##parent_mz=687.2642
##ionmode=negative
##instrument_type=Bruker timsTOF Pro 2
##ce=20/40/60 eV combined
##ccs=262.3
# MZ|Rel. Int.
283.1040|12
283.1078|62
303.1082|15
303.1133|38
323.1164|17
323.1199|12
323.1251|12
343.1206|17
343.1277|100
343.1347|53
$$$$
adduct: [2M-H]-
formula: C16H19F3N2O3
fragments: 343.1277 C16H18F3N2O3-
